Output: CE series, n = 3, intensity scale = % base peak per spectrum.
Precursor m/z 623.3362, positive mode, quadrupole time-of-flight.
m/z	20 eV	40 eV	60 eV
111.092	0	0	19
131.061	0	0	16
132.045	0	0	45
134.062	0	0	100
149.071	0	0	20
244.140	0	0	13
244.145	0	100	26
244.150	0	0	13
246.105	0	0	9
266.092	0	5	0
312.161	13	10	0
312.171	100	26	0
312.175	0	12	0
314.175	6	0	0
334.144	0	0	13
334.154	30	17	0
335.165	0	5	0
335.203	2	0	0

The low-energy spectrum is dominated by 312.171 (C18H22N3O2+), the high-energy spectrum by 134.062 (C8H8NO+).
- which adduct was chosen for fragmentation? [2M+H]+
- Which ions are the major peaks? 312.171 C18H22N3O2+, 244.145 C14H18N3O+, 134.062 C8H8NO+, 132.045 C8H6NO+, 131.061 C8H7N2+, 111.092 C6H11N2+
- Molecular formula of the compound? C18H21N3O2
- Structure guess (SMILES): CN(C(=O)C1CC1)c1ccccc1-c1nc(C2CCCC2)no1
